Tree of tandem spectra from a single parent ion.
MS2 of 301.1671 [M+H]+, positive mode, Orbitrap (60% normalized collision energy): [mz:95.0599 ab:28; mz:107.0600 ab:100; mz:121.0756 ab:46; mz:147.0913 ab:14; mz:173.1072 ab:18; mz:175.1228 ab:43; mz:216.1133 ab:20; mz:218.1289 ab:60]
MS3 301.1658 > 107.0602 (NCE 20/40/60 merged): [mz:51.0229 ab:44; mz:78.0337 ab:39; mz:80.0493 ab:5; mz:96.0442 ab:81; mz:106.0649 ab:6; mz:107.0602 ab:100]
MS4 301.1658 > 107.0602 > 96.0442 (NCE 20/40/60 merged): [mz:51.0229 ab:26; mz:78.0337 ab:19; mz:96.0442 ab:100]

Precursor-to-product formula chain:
C16H21N4O2+ -(C10H14N2O2)-> C6H7N2+
{"formula": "C16H20N4O2", "smiles": "Cc1cc(C(=O)NCC2CCN(c3ccccn3)CC2)no1"}
